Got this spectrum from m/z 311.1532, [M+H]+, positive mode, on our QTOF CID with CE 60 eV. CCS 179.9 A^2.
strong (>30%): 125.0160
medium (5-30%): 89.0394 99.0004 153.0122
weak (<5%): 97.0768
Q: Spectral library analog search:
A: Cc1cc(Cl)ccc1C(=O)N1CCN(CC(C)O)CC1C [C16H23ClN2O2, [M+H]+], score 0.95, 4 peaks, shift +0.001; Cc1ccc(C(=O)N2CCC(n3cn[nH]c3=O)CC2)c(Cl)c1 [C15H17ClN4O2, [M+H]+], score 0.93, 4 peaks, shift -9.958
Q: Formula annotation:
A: C16H23ClN2O2
Q: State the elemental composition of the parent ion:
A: C16H24ClN2O2+
Q: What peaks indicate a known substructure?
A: 125.0160 = chlorobenzyl
Q: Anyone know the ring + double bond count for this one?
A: 6
Q: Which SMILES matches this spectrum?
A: Cc1cc(Cl)cc(C(=O)N2CCN(CC(C)O)CC2C)c1
